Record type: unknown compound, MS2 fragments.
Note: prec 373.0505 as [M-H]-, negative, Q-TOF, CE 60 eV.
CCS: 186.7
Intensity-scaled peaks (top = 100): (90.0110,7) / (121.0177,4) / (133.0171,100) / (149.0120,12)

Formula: C17H14N2O6S
Smiles: COC(=O)c1ccc2c(c1)CCN2S(=O)(=O)c1ccc2[nH]c(=O)oc2c1
Name: methyl 1-[(2-oxo-2,3-dihydro-1,3-benzoxazol-6-yl)sulfonyl]-2,3-dihydro-1H-indole-5-carboxylate
